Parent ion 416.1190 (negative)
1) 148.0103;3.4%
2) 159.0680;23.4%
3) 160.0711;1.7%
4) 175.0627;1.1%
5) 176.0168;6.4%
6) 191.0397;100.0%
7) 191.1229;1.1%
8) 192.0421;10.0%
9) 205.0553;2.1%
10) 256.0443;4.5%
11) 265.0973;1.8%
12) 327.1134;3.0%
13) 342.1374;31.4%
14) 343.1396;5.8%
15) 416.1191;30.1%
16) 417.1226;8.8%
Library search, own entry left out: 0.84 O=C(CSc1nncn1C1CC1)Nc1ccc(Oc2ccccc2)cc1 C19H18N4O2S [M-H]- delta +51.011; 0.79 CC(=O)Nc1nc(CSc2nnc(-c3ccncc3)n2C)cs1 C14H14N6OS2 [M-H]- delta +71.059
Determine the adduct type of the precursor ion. [M-H]-
Deduce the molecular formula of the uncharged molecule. C22H19N5O2S
Best-matching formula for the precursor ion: C22H18N5O2S-
Major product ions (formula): 256.0443 C14H10NO2S-; 191.0397 C8H7N4S-; 159.0680 C8H7N4-
Structure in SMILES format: Cn1c(SCC(=O)Nc2ccc(Oc3ccccc3)cc2)nnc1-c1ccncc1
Instrument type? Bruker timsTOF Pro 2
Which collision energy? 20/40/60 eV combined
Collision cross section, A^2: 201.1
